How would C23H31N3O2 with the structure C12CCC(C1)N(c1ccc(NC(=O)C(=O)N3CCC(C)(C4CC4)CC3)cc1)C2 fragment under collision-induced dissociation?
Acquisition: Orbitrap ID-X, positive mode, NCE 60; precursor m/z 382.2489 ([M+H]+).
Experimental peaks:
# mz,Abund
81.0698,100.0
147.0553,71.9
215.1181,47.8
79.0541,20.6
185.0710,20.6
135.0553,13.7
138.0914,11.6
166.1227,7.2
138.1276,4.0
134.0475,3.6
173.0711,3.0
